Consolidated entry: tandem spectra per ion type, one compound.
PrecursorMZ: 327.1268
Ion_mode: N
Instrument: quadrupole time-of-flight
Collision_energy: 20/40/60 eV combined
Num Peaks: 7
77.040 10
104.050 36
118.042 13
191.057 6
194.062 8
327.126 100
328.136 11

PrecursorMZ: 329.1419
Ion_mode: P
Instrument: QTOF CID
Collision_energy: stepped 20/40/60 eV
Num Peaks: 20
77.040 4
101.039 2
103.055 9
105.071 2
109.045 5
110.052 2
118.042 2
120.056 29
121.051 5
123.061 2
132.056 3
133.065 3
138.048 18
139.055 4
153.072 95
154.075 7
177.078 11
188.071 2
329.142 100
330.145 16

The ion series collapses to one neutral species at 328.1341 from 327.1268 as [M-H]-; 328.1346 from 329.1419 as [M+H]+.
From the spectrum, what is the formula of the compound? C17H17FN4O2
Assign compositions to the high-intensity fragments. from the [M-H]- precursor, 194.062 C10H9FNO2-
Canonical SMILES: COc1ccc(C(C)NC(=O)Cn2nnc3ccccc32)cc1F
